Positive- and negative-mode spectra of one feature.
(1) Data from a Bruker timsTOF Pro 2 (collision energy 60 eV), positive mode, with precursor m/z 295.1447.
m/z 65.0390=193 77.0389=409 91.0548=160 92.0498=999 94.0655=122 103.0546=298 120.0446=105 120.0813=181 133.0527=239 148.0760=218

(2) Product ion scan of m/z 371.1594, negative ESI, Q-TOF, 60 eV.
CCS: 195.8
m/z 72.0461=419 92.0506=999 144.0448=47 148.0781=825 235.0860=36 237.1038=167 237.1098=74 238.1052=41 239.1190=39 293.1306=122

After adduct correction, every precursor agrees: 326.1636 from 295.1447 as [M+H-CH3OH]+; 326.1612 from 371.1594 as [M+HCOO]-.
Question: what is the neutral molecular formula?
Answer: C19H22N2O3
Question: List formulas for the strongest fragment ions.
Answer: from the [M+HCOO]- precursor, 293.1306 C18H17N2O2-, 237.1038 C15H13N2O-, 148.0781 C9H10NO-, 92.0506 C6H6N-, 72.0461 C3H6NO-
Question: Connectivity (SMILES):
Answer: CCC(=O)Nc1cccc(C(=O)Nc2cccc(C(C)OC)c2)c1
